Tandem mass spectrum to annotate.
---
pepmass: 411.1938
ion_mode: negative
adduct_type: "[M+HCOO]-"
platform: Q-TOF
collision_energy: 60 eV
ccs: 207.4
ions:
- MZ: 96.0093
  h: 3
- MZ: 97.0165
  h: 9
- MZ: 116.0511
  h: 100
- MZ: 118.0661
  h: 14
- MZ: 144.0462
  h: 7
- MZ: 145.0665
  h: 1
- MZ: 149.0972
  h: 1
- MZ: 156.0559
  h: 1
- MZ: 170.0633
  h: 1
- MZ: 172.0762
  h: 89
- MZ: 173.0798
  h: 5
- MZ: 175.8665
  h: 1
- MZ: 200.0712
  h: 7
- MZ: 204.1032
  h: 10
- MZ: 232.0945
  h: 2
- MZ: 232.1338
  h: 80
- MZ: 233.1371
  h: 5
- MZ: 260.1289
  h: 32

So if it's [M+HCOO]-, the molecule itself is 411.1938 - 44.9982 = 366.1956 Da.
Accurate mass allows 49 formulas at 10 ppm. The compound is C22H26N2O3 (+3.4 ppm, 11 rings plus double bonds).
Main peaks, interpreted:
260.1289 C15H18NO3-, loss of C8H9NO2
232.1338 C14H18NO2-, loss of C9H9NO3
172.0762 C11H10NO-, loss of C12H17NO4
118.0661 C8H8N-, loss of C15H19NO5
116.0511 C8H6N-, loss of C15H21NO5
Substructures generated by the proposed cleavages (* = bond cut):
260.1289 *C(=O)CC(*)C(=O)NCc1ccc(COC(C)C)cc1
118.0661 *Cc1ccc(CN*)cc1
116.0511 *Cc1ccc(CN*)cc1
What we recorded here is 5-oxo-1-phenyl-N-({4-[(propan-2-yloxy)methyl]phenyl}methyl)pyrrolidine-3-carboxamide, with formula C22H26N2O3 and SMILES CC(C)OCc1ccc(CNC(=O)C2CC(=O)N(c3ccccc3)C2)cc1.
